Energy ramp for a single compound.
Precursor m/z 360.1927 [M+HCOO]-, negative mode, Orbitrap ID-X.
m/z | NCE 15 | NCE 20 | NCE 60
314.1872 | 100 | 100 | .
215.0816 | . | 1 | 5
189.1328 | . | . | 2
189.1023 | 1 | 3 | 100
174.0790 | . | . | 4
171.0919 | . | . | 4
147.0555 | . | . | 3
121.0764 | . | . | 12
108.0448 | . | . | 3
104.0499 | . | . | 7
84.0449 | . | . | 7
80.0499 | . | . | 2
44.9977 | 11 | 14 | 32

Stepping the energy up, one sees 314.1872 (C18H24N3O2-) lose its lead to 189.1023 (C11H13N2O-).
formula	C18H25N3O2
smiles	Cc1ccc(NC(=O)NC2CCCCC2)cc1NC(=O)C1CC1
